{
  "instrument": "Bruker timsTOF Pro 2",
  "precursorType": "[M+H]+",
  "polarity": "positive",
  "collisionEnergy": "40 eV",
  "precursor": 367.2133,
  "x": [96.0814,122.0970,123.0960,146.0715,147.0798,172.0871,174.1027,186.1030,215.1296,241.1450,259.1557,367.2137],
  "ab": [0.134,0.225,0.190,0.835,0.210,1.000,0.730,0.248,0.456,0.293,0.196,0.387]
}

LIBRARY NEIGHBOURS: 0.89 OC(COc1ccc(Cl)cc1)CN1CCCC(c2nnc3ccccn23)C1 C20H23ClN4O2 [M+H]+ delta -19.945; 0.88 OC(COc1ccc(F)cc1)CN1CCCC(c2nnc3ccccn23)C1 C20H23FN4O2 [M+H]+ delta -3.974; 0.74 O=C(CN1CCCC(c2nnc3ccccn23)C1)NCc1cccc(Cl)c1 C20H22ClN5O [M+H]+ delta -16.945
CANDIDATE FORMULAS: C18H35FO2S2 (-0.6 ppm), C21H26N4O2 (+1.2 ppm), C17H31FO7 (+1.8 ppm), C20H30O6 (+4.9 ppm), C9H23F5N10 (+9.0 ppm); 42 CHNOPSFCl formulas within 10 ppm
FORMULA: C21H26N4O2
SMILES: Cc1ccccc1OCC(O)CN1CCCC(c2nnc3ccccn23)C1
NAME: 1-(2-methylphenoxy)-3-(3-{[1,2,4]triazolo[4,3-a]pyridin-3-yl}piperidin-1-yl)propan-2-ol
